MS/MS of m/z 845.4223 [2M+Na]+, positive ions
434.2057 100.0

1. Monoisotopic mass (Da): 411.2158
2. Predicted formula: C23H29N3O4
3. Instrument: Bruker timsTOF Pro 2
4. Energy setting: 60 eV
5. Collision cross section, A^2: 284.9
